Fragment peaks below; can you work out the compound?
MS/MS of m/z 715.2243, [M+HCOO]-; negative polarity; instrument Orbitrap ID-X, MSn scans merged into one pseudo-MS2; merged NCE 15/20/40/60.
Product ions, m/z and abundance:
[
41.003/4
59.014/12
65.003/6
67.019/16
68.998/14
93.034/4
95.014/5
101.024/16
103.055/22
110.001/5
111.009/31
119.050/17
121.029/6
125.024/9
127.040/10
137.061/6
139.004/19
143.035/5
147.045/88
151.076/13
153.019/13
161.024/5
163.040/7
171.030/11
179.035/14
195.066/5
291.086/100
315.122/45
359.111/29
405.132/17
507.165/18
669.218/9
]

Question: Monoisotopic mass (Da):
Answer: 670.2262
Question: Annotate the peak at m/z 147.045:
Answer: C9H7O2-
Question: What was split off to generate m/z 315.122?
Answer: C17H20O11
Question: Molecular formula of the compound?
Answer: C34H38O14
Question: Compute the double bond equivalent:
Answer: 16
Question: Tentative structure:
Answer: COC(=O)C1=COC(OC2OC(CO)C(O)C(O)C2O)C(=CCOC(=O)C=Cc2ccccc2)C1CC(=O)OCCc1ccc(O)cc1
